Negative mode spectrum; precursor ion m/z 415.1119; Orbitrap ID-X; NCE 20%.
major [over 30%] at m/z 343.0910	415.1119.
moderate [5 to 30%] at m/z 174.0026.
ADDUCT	[M-H]-
CANDIDATE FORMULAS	C15H23ClF6O4 (+0.6 ppm), C15H22FN6O3PS (-1.0 ppm), C21H21FN2O4S (-3.4 ppm); 107 CHNOPSFCl formulas within 5 ppm
FORMULA	C21H21FN2O4S
FRAGMENTS	174.0026 C6H5FNO2S-
CLASS	Indoles and derivatives / Carbazoles
NAME	Ramatroban
SMILES	c12c(n(CCC(=O)O)c3ccccc13)CCC(NS(=O)(=O)c1ccc(F)cc1)C2
